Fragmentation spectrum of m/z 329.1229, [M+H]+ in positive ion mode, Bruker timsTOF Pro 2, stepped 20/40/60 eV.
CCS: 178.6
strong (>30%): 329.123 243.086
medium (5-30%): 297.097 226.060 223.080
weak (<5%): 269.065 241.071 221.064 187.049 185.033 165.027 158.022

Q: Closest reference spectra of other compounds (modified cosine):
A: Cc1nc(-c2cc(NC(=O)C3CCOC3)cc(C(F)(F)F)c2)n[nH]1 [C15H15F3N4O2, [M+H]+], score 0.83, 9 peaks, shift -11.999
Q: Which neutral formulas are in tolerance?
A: C14H15F3N4O2 (+2.8 ppm), C11H19ClF6N2 (+4.7 ppm), C11H22ClFN4O2S (+6.2 ppm), C10H22Cl2N6O2 (-7.6 ppm); 59 CHNOPSFCl formulas within 10 ppm
Q: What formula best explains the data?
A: C14H15F3N4O2
Q: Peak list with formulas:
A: 297.097 C13H12F3N4O+; 243.086 C10H10F3N4+; 226.060 C10H7F3N3+
Q: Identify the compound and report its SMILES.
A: COCCC(=O)Nc1cc(-c2n[nH]c(C)n2)cc(C(F)(F)F)c1
